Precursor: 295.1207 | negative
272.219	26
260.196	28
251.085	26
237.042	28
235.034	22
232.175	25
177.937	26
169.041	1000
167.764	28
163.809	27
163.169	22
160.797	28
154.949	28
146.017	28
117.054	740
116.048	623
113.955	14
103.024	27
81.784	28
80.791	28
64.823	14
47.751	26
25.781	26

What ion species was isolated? [M-H]-. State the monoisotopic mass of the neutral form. 296.1273. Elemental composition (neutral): C16H16N4O2. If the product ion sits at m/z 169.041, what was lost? C6H10N2O. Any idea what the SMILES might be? Cc1cc(C#N)ccc1C(=O)NC1CC(O)C1n1cccn1. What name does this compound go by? 4-cyano-N-[(1S,2R,3R)-3-hydroxy-2-(1H-pyrazol-1-yl)cyclobutyl]-2-methylbenzamide. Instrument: Bruker timsTOF Pro 2. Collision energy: 60 eV. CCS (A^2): 190.5.
